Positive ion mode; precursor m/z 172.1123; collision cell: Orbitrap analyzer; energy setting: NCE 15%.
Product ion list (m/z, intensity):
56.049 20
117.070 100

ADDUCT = [M+H]+
FORMULA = C12H13N
FRAGMENTS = 117.070 C9H9+; 56.049 C3H6N+
CLASS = Benzenoids > Indanes
NAME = rasagiline
SMILES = C#CCNC1CCc2ccccc21
